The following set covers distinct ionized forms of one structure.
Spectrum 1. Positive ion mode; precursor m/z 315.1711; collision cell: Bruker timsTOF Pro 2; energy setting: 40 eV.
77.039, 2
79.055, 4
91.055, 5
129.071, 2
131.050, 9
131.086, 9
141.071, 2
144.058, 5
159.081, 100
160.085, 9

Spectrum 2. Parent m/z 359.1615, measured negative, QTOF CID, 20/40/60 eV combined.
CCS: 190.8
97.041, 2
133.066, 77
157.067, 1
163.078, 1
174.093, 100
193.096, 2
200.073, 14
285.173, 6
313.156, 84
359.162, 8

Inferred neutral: 314.1638 from 315.1711 as [M+H]+, 314.1633 from 359.1615 as [M+HCOO]-
Q: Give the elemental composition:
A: C18H22N2O3
Q: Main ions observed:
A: from the [M+H]+ precursor, 159.081 C11H11O+, 144.058 C10H8O+, 131.086 C10H11+, 131.050 C9H7O+, 91.055 C7H7+
Q: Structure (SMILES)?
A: Cc1c(C(C)NC(=O)NC2C=CC(CO)C2)oc2ccccc12
